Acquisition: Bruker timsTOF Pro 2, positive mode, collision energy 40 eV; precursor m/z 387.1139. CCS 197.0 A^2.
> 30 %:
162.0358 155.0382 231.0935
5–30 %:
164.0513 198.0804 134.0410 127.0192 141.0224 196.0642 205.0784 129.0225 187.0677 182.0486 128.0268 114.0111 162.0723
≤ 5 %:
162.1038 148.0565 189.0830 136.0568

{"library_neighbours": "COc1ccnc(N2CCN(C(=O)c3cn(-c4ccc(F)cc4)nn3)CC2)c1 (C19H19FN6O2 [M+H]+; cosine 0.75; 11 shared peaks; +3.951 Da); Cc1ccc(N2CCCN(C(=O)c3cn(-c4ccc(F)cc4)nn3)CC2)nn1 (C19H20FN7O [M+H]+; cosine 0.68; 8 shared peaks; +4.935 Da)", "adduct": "[M+H]+", "neutral_mass": "386.1058", "formula": "C18H16ClFN6O", "precursor_ion": "C18H17ClFN6O+", "smiles": "O=C(c1cn(-c2ccc(F)cc2)nn1)N1CCN(c2ccncc2Cl)CC1"}
